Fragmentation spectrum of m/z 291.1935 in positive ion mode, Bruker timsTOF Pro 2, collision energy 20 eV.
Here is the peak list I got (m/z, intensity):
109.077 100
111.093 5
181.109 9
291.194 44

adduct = [M+H]+
neutral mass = 290.1855
formula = C14H22N6O
fragments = 181.109 C8H13N4O+; 111.093 C6H11N2+; 109.077 C6H9N2+
rdbe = 7
name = 4-[(3S,4S)-1-[(1,3-dimethyl-1H-pyrazol-5-yl)methyl]-4-methoxypyrrolidin-3-yl]-1-methyl-1H-1,2,3-triazole
smiles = COC1CN(Cc2cc(C)nn2C)CC1c1cn(C)nn1
